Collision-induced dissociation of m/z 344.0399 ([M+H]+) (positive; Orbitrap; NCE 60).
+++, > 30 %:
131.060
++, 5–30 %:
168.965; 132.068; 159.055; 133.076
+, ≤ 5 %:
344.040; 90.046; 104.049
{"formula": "C16H14BrN3O", "precursor_ion": "C16H15BrN3O+", "rdbe": "11", "smiles": "O=C(Cc1c[nH]c2ncccc12)NCc1cccc(Br)c1", "name": "N-[(3-BROMOPHENYL)METHYL]-2-{1H-PYRROLO[2,3-B]PYRIDIN-3-YL}ACETAMIDE"}
